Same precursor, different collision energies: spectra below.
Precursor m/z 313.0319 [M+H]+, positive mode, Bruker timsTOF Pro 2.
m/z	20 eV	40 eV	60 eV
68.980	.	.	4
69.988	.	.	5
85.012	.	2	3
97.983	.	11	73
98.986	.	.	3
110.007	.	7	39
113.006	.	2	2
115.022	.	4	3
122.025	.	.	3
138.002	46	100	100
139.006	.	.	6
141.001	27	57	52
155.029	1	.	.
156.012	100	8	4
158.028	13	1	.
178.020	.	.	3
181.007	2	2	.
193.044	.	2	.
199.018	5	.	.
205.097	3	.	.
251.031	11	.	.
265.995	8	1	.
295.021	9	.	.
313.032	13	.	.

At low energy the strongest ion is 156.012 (C6H6NO2S+), but at high energy 138.002 (C6H4NOS+) outgrows it.
{"fragments": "251.031 C11H11N2OS2+, 158.028 C6H8NO2S+, 156.012 C6H6NO2S+, 141.001 C6H5O2S+, 138.002 C6H4NOS+, 110.007 C5H4NS+, 97.983 C4H2OS+", "formula": "C12H12N2O4S2", "smiles": "COc1csc(C(=O)NCCc2nc(C(=O)O)cs2)c1"}
